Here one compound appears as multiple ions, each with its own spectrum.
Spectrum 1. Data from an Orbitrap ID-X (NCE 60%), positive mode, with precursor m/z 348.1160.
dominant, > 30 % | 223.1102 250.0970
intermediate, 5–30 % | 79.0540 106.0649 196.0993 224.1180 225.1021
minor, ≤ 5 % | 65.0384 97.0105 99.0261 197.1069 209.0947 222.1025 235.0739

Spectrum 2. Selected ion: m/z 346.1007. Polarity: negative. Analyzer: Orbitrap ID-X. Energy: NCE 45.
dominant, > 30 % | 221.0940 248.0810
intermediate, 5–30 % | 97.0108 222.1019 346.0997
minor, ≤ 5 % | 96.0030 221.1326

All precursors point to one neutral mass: 347.1087 from 348.1160 as [M+H]+, 347.1080 from 346.1007 as [M-H]-.
Question: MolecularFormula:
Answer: C20H17N3OS
Question: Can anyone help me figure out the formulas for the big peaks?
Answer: from the [M+H]+ precursor, 250.0970 C15H12N3O+; 224.1180 C14H14N3+; 223.1102 C14H13N3+; 106.0649 C7H8N+; 79.0540 C6H7+
Question: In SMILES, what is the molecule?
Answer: Cc1ccc2nc(-c3ccc(NC(=O)Cc4cccs4)cc3)[nH]c2c1
